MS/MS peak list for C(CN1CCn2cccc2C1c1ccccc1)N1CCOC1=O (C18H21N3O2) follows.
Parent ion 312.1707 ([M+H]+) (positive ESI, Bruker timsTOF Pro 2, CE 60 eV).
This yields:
{"productMz": [70.066,80.050,91.055,94.066,104.050,106.066,114.056,119.061,121.077,128.063,129.069,133.077,134.084,154.068,156.082,167.074],
 "abundance": [6,10,100,23,11,8,43,27,21,11,7,25,27,7,11,13],
 "ann": ["C4H8N+","C5H6N+","C7H7+","C6H8N+","C7H6N+","C7H8N+","C5H8NO2+","C7H7N2+","C7H9N2+","C10H8+","C10H9+","C8H9N2+","C8H10N2+","","C11H10N+","C12H9N+"]}
CCS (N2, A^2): 168.2
